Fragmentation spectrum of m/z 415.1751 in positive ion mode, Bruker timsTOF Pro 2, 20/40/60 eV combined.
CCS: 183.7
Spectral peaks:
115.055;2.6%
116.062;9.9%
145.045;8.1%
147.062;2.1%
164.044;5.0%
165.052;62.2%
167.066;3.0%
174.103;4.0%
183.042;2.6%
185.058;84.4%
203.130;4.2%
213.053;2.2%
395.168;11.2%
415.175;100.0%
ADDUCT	[M+H]+
FRAGMENTS	395.168 C22H21F2N4O+; 185.058 C10H8F3+; 165.052 C10H7F2+
FORMULA	C22H21F3N4O
GROUPS	amide, benzene ring, pyridine, piperidine, trifluoromethyl
SMILES	O=C(N1CCCC(c2nnc3ccccn23)C1)C1(c2cccc(C(F)(F)F)c2)CC1
